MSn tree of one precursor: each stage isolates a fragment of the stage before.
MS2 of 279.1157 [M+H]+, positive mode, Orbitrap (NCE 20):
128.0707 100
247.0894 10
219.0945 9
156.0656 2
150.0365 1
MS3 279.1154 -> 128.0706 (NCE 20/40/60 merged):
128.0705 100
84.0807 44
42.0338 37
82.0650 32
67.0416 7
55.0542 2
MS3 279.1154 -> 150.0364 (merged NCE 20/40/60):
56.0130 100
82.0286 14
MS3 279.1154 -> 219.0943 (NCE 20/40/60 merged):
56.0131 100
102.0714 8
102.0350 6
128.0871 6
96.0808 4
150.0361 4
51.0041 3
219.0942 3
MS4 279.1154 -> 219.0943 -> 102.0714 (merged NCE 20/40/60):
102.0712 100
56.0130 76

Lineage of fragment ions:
C11H17F2N2O4+ -(C5H7F2NO2)-> C6H10NO2+
C11H17F2N2O4+ -(C6H11NO2)-> C5H6F2NO2+
C11H17F2N2O4+ -(C2H4O2)-> C9H13F2N2O2+ -(C4H4FNO2)-> C5H9FN+
What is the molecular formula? C11H16F2N2O4. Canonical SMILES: COC(=O)N1CCCC1C(=O)N1CC(OC(F)F)C1.
